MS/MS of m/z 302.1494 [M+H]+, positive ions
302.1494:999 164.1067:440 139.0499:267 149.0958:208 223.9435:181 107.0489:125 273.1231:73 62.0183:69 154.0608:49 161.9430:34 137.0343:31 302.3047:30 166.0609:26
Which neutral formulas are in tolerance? C11H20ClN7O (+1.1 ppm), C16H19N3O3 (-1.7 ppm), C9H24FN5OS2 (+5.0 ppm); 16 CHNOPSFCl formulas within 5 ppm
Which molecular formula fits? C16H19N3O3
Which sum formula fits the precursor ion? C16H20N3O3+
Major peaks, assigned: 164.1067 C10H14NO+; 154.0608 C6H8N3O2+; 149.0958 C10H13O+; 139.0499 C6H7N2O2+; 137.0343 C6H5N2O2+; 107.0489 C7H7O+
rdbe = 9
Structure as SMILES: CCCOc1ccc(CNC(=O)c2cnc(OC)nc2)cc1
What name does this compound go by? 2-METHOXY-N-[(4-PROPOXYPHENYL)METHYL]PYRIMIDINE-5-CARBOXAMIDE
MS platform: Orbitrap ID-X
Collision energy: 20% (normalized)
